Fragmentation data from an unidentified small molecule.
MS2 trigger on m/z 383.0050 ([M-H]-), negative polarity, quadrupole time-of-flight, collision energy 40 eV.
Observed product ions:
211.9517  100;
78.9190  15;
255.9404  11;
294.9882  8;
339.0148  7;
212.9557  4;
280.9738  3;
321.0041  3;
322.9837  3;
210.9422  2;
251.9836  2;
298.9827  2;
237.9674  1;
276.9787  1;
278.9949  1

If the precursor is [M-H]-, then M = 383.0050 + 1.0073 = 384.0123 Da.
Allowing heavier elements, C15H14BrFN2O4 fits at +0.5 ppm (RDBE 9).
Taking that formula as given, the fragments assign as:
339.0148 C14H13BrFN2O2-, loss of carbon dioxide (CO2)
321.0041 C14H11BrFN2O-, loss of CH2O3
280.9738 C11H7BrFN2O-, loss of C4H6O3
211.9517 C8H4BrFN-, loss of C7H9NO4
78.9190 Br-, loss of C15H13FN2O4; bromide
Substructure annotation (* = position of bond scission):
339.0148 *CC1CN(C(=O)c2cc3c(F)cc(Br)cc3[nH]2)CCO1
211.9517 *c1cc2c(F)cc(Br)cc2[nH]1
What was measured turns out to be c12cc(Br)cc(F)c1cc(C(=O)N1CCOC(CC(=O)O)C1)[nH]2, i.e. C15H14BrFN2O4.
